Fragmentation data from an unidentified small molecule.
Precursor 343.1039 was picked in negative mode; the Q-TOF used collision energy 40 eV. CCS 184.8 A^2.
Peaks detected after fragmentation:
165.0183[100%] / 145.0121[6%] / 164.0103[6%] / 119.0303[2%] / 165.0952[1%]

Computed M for [M-H]-: 343.1039 + 1.0073 = 344.1112
80 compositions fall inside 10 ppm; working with C17H17FN4OS (+1.4 ppm; RDBE 11).
Taking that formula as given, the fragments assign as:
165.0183 C9H6FS-, loss of C8H10N4O
164.0103 C9H5FS-, loss of C8H11N4O
145.0121 C9H5S-, loss of C8H11FN4O
Cleaved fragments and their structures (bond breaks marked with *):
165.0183 *c1sc2cccc(F)c2c1C
164.0103 *c1sc2cccc(F)c2c1C
145.0121 *c1sc2cccc(*)c2c1C
Conclusion: 4-fluoro-3-methyl-N-{3-methyl-5H,6H,7H,8H-[1,2,4]triazolo[4,3-a]pyridin-6-yl}-1-benzothiophene-2-carboxamide, C17H17FN4OS, s1c(C(=O)NC2CCc3nnc(C)n3C2)c(C)c2c(F)cccc12.
